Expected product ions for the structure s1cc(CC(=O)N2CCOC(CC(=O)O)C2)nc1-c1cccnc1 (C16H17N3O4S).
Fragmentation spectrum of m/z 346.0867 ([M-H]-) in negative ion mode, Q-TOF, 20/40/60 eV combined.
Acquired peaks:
137.0185;6% C6H5N2S-, 144.0665;100% C6H10NO3-, 175.0339;21% C9H7N2S-, 201.0086;6%, 201.0130;12% C10H5N2OS-, 215.0631;16%, 219.0234;10% C10H7N2O2S-, 346.0863;67% C16H16N3O4S-
CCS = 191.2
